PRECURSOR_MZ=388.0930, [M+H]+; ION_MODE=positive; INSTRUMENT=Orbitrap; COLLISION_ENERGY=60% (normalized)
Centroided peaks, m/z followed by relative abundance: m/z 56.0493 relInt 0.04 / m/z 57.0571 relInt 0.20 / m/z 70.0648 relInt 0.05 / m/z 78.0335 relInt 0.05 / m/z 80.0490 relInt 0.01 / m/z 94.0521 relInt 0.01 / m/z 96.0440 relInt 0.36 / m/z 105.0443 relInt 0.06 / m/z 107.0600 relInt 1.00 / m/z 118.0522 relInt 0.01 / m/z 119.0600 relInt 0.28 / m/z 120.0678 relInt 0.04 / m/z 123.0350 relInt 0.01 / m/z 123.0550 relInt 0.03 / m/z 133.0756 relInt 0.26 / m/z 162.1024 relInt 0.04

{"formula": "C16H16F3N3O3S", "groups": "sulfonamide; benzene ring; pyridine; trifluoromethyl", "smiles": "CN(C1CN(c2ccccn2)C1)S(=O)(=O)c1ccccc1OC(F)(F)F"}
